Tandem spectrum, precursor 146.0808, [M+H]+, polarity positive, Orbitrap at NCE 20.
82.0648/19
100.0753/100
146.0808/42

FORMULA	C6H11NO3
FRAGMENTS	100.0753 C5H10NO+; 82.0648 C5H8N+
NAME	4-Hydroxy-2-methylpyrrolidine-2-carboxylic acid
SMILES	CC1(C(=O)O)CC(O)CN1
